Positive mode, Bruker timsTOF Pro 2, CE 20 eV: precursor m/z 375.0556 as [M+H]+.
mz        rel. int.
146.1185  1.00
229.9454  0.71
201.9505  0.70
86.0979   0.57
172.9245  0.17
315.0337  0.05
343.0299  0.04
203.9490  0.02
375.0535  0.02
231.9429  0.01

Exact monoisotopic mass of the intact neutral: 374.0477. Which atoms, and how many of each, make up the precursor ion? C14H20BrN2O5+. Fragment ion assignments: 229.9454 C7H5BrNO3+; 201.9505 C6H5BrNO2+; 172.9245 C5H2BrO2+; 146.1185 C7H16NO2+; 86.0979 C5H12N+. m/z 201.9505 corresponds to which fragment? C6H5BrNO2+. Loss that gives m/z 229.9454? C7H15NO2. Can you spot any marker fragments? 86.0979 = leucine/isoleucine immonium. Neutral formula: C14H19BrN2O5. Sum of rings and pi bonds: 6. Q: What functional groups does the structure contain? ester, amide, methoxy, furan, aryl bromide. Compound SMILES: COC(=O)C(CC(C)C)NC(=O)CNC(=O)c1ccc(Br)o1.
